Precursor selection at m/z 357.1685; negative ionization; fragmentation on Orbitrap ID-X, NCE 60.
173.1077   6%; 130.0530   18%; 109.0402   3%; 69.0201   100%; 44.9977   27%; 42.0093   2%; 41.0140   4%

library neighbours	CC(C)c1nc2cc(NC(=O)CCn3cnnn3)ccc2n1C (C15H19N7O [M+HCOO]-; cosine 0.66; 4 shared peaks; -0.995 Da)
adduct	[M+HCOO]-
neutral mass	312.1699
candidate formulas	C13H29FN2OS2 (-0.8 ppm), C16H20N6O (+1.4 ppm), C13H21FN6O2 (-2.3 ppm), C14H25N4O2P (-3.9 ppm); 15 CHNOPSFCl formulas within 5 ppm
formula	C16H20N6O
smiles	CC(C)n1ccc2c(NC(=O)CCCn3cnnn3)cccc21
